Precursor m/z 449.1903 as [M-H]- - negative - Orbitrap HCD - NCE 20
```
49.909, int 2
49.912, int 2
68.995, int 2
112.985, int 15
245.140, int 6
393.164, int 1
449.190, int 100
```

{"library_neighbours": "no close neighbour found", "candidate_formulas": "C20H29F3N2O6 (-0.4 ppm), C21H25F3N6O2 (-3.4 ppm), C27H31O4P (+3.5 ppm), C13H27ClF4N10O (-4.0 ppm); 95 CHNOPSFCl formulas within 5 ppm", "formula": "C21H25F3N6O2", "class": "Pyridopyrimidines", "groups": "amide, methoxy, pyridine, pyrrolidine, pyrimidine, trifluoromethyl", "smiles": "CCC(=O)N1CCC(Nc2ncnc3c2CN(c2cnc(OC)c(C(F)(F)F)c2)CC3)C1", "name": "Leniolisib"}
